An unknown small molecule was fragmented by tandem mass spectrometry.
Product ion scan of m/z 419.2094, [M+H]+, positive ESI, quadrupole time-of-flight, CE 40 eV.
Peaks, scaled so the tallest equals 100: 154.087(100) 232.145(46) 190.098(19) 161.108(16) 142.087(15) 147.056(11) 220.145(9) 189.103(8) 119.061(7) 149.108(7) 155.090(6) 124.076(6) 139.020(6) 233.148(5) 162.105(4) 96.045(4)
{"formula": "C21H27FN4O4", "smiles": "COCCN1C(=O)CC(CNC(=O)c2c(O)cccc2F)C1c1cnn(C(C)C)c1"}
